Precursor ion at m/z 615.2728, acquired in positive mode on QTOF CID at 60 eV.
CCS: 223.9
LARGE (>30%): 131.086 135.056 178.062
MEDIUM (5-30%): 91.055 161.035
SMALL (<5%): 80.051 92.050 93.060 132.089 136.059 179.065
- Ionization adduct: [2M+H]+
- Neutral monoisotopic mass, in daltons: 307.1321
- Based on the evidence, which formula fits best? C18H17N3O2
- Identify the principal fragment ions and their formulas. 178.062 C8H8N3O2+, 161.035 C8H5N2O2+, 135.056 C7H7N2O+, 131.086 C10H11+, 91.055 C7H7+
- Diagnostic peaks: 91.055 = benzyl/tropylium
- Groups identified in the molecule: amide; benzene ring; imidazole
- Structure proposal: CC1(NC(=O)c2ccc3[nH]c(=O)[nH]c3c2)Cc2ccccc2C1
